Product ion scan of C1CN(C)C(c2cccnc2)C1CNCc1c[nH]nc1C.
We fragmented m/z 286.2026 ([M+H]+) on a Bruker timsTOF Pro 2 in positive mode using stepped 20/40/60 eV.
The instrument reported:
strong (>30%): 95.061 [C5H7N2+] 192.150 [C11H18N3+]
medium (5-30%): 80.049 [C5H6N+] 84.080 [C5H10N+] 106.065 [C7H8N+] 120.081 [C8H10N+] 132.079 [C9H10N+] 163.123 [C10H15N2+] 286.203 [C16H24N5+]
weak (<5%): 68.049 [C4H6N+] 96.080 [C6H10N+] 117.069 [C9H9+] 118.064 [C8H8N+] 130.066 [C9H8N+] 205.144 [C11H17N4+] 255.161 [C15H19N4+]
Collision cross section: 166.2
